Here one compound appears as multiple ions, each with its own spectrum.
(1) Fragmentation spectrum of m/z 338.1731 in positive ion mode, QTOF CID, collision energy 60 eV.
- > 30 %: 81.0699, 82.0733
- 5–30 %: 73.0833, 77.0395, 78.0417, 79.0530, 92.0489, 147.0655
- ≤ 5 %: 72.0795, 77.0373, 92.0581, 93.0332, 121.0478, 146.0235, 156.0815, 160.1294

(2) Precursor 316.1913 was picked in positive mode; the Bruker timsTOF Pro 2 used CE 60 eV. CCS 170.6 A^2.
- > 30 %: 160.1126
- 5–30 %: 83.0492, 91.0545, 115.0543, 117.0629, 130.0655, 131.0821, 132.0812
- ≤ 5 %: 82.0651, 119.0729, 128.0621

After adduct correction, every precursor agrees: 315.1839 from 338.1731 as [M+Na]+; 315.1840 from 316.1913 as [M+H]+.
1. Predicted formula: C19H25NO3
2. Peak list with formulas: from the [M+Na]+ precursor, 147.0655 C7H10NNaO+, 92.0489 C6H6N+, 81.0699 C6H9+, 79.0530 C6H7+, 77.0395 C6H5+
3. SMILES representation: C(C)OC(=O)C1(Cc2ccccc2)CCCN1C(=O)C1CC1C
